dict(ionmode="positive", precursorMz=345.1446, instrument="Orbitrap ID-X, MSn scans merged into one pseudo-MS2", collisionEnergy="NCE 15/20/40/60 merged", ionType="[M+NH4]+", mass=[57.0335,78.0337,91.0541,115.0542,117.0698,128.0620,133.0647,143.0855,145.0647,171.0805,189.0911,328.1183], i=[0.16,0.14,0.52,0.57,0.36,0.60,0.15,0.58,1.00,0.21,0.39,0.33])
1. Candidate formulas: C9H19FN5O5P (0.0 ppm), C18H17NO5 (+0.3 ppm), C11H19F6NOS (+5.0 ppm); 25 CHNOPSFCl formulas within 5 ppm
2. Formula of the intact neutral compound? C18H17NO5
3. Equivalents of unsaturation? 11
4. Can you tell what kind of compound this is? Benzene and substituted derivatives / Nitrobenzenes
5. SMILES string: O=C1OC(COc2ccccc2[N+](=O)[O-])CC1Cc1ccccc1
6. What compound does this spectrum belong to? 3BDO
